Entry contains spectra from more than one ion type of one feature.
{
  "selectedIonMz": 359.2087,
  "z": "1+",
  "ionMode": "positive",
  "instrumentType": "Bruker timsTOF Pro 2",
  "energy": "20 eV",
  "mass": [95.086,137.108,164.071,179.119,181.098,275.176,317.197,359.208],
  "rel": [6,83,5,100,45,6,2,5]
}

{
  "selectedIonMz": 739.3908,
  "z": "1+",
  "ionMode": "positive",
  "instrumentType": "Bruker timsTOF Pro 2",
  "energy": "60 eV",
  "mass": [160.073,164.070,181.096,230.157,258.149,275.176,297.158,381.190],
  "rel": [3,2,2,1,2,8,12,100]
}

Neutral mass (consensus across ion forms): 358.2014 from 359.2087 as [M+H]+; 358.2008 from 739.3908 as [2M+Na]+
1. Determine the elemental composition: C19H26N4O3
2. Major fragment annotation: from the [M+H]+ precursor, 275.176 C16H23N2O2+, 181.098 C9H13N2O2+, 179.119 C10H15N2O+, 137.108 C8H13N2+, 95.086 C7H11+
3. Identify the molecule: N-[1-(5-methyl-1,2,4-oxadiazol-3-yl)cycloheptyl]-4H,5H,6H,7H,8H-cyclohepta[d][1,2]oxazole-3-carboxamide
4. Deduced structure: Cc1nc(C2(NC(=O)c3noc4c3CCCCC4)CCCCCC2)no1
